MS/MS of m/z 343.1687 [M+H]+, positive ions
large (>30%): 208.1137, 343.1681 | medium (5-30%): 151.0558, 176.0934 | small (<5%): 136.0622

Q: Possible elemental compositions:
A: C24H22O2 (-1.6 ppm), C17H19FN6O (+2.9 ppm), C13H24F2N2O6 (+3.5 ppm), C18H28Cl2N2 (-4.5 ppm), C15H31ClO4S (-5.1 ppm); 54 CHNOPSFCl formulas within 10 ppm
Q: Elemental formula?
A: C17H19FN6O
Q: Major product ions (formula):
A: 208.1137 C12H15FNO+; 176.0934 C8H10N5+; 151.0558 C9H8FO+
Q: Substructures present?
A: amide; benzene ring; imidazole; pyrimidine; aryl fluoride
Q: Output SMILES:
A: Cc1cc(C(=O)NCCCn2cnc3c(N)ncnc32)cc(C)c1F
Q: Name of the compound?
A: N-[3-(6-amino-9H-purin-9-yl)propyl]-4-fluoro-3,5-dimethylbenzamide
Q: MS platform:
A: Bruker timsTOF Pro 2
Q: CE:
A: 20 eV
Q: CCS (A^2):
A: 185.7
